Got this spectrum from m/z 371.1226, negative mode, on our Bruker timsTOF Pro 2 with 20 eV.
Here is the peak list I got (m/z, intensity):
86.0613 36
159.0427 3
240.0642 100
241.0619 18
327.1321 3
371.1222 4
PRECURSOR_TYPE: [M-H]-. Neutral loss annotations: CO2 (carbon dioxide) to 327.1321. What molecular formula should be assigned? C17H19F3N2O4. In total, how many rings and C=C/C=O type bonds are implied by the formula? 8. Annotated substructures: carboxylic acid; amide; lactam; benzene ring; trifluoromethyl. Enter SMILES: CC(C)(C(=O)O)C(=O)NC1CC(=O)N(Cc2ccccc2C(F)(F)F)C1.
